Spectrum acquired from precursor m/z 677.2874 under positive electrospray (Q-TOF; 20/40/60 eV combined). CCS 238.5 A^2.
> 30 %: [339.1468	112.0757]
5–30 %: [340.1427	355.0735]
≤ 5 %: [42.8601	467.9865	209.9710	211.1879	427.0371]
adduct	[2M+H]+
formula	C17H23ClN2O3
smiles	C1CCC1N(C)C(=O)Nc1cc(Cl)ccc1OCC1CCOC1
name	1-{5-chloro-2-[(oxolan-3-yl)methoxy]phenyl}-3-cyclobutyl-3-methylurea
